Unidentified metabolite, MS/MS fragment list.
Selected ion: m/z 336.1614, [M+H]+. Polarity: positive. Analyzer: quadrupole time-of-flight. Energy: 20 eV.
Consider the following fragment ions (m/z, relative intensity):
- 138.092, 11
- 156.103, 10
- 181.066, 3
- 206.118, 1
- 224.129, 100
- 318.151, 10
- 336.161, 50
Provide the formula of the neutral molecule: C18H22FNO4. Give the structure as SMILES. O=C(O)C1CC12CCN(C(=O)CCCOc1cccc(F)c1)CC2.
